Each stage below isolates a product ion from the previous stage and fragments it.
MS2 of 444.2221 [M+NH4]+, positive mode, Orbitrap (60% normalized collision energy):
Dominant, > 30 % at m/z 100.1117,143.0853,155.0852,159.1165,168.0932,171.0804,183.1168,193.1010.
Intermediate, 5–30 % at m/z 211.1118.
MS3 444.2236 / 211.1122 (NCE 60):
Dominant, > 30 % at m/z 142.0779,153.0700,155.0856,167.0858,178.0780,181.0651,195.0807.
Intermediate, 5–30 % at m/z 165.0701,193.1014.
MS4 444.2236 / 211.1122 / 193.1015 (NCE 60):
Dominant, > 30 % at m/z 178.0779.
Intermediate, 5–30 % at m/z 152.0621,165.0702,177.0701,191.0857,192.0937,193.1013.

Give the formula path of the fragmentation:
C21H34NO9+, minus C6H19NO8 gives C15H15O+, minus H2O gives C15H13+
formula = C21H30O9
smiles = C=C1C(=O)OC2C1CCC(C)(O)C1CC(OC3OC(CO)C(O)C(O)C3O)C(=C)C21
main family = Asteraceae
